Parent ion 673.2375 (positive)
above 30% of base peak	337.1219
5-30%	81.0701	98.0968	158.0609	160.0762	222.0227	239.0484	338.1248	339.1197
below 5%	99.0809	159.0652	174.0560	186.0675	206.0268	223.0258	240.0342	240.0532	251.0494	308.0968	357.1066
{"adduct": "[2M+H]+", "formula": "C16H20N2O4S", "precursor_ion": "C32H41N4O8S2+", "fragments": "337.1219 C16H21N2O4S+; 239.0484 C10H11N2O3S+; 222.0227 C10H8NO3S+; 158.0609 C10H8NO+; 98.0968 C6H12N+", "smiles": "Cc1nc(-c2ccc(S(=O)(=O)NCC3CCCCO3)cc2)co1", "instrument": "Bruker timsTOF Pro 2", "collision_energy": "stepped 20/40/60 eV", "ccs": "262.6"}
